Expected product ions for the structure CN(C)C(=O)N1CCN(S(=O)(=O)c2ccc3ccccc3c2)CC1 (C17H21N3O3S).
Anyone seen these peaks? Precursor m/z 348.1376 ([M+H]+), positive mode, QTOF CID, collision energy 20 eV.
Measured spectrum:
strong (>30%): 348.138 [C17H22N3O3S+] 303.080 [C15H15N2O3S+] 72.045 [C3H6NO+]
medium (5-30%): 305.077 191.016 [C10H7O2S+]
weak (<5%): 275.086 [C14H15N2O2S+] 127.054 [C10H7+]
Ion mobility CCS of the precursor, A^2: 178.7
